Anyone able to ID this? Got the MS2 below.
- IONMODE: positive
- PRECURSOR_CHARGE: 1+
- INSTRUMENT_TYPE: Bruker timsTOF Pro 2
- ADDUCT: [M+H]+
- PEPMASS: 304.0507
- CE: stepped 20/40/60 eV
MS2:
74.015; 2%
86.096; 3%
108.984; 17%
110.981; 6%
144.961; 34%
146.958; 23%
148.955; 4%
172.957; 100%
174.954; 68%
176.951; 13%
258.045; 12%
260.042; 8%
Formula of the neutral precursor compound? C13H15Cl2NO3
Structure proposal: CC(C)CC(NC(=O)c1ccc(Cl)cc1Cl)C(=O)O
